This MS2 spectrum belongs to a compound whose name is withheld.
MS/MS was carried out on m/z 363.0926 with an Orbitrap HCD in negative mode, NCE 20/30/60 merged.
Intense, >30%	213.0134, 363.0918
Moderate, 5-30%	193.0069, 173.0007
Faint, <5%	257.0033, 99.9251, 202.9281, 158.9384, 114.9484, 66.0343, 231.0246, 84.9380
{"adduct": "[M-H]-", "neutral_mass": "364.1010", "fragments": "213.0134 C8H3F6-, 193.0069 C8H2F5-, 173.0007 C8HF4-", "formula": "C16H14F6N2O", "smiles": "O=C(NCCCn1cccc1)c1cc(C(F)(F)F)cc(C(F)(F)F)c1"}
